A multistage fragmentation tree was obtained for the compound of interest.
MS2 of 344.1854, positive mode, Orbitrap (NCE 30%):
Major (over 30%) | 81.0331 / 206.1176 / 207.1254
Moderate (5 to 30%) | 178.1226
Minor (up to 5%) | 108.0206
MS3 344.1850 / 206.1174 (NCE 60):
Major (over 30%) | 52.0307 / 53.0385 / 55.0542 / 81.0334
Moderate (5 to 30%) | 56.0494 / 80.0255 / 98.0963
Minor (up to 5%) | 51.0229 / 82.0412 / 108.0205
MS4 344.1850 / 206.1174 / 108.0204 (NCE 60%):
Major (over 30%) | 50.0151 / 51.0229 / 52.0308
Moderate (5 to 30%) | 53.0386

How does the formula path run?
C20H26NO4+, minus C8H10O2 gives C12H16NO2+, minus C6H12N gives C6H4O2+
Precursor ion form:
[M+H]+
From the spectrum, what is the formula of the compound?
C20H25NO4
Candidate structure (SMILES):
CCOc1ccc(OCc2ccc(C(=O)N3CCC(C)CC3)o2)cc1
